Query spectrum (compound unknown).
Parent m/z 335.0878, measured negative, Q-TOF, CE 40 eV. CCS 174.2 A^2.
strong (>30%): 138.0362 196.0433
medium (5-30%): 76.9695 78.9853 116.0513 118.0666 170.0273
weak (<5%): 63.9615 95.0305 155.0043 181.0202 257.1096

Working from [M-H]-: M = 335.0878 + 1.0073 = 336.0951 Da.
formula_candidates=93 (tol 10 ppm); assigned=C16H17FN2O3S; error=+2.0 ppm; rdbe=9
The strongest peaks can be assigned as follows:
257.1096 C15H14FN2O-, loss of CH2O2S
196.0433 C9H10NO2S-, loss of C7H6FNO
170.0273 C7H8NO2S-, loss of C9H8FNO
138.0362 C7H5FNO-, loss of C9H11NO2S
118.0666 C8H8N-, loss of C8H8FNO3S
78.9853 CH3O2S-, loss of C15H13FN2O
76.9695 CHO2S-, loss of C15H15FN2O
The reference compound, CC(NC(=O)c1ccc(F)cc1)c1ccccc1NS(C)(=O)=O, has the formula C16H17FN2O3S.
